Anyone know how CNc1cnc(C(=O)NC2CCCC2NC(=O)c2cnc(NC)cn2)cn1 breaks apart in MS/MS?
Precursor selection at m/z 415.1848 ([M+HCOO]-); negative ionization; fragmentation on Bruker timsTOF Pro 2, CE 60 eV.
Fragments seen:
[108.0573, 100]; [125.0739, 5]; [217.1086, 4]; [234.1367, 38]
Collision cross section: 194.6
